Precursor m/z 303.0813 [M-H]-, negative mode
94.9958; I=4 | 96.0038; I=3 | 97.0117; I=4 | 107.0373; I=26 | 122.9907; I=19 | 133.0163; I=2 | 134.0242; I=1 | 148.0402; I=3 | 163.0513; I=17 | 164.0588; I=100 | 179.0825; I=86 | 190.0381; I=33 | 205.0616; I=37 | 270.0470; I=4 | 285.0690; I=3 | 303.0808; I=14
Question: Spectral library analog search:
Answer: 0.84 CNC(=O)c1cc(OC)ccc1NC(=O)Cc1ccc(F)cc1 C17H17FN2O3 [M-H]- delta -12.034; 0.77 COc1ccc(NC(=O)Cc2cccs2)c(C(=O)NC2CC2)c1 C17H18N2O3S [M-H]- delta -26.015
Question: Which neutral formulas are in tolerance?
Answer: C15H16N2O3S (+1.4 ppm), C11H20F3O2PS (+4.0 ppm), C14H21ClO3S (-4.7 ppm), C9H16ClF3N4O2 (-9.2 ppm); 60 CHNOPSFCl formulas within 10 ppm
Question: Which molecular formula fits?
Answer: C15H16N2O3S
Question: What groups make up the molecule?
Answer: amide, methoxy, benzene ring, thiophene
Question: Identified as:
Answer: 5-methoxy-N-methyl-2-[2-(thiophen-2-yl)acetamido]benzamide
Question: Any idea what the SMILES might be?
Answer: c1(CC(=O)Nc2ccc(OC)cc2C(=O)NC)cccs1
Question: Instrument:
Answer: Bruker timsTOF Pro 2
Question: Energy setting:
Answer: stepped 20/40/60 eV
Question: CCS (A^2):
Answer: 173.3
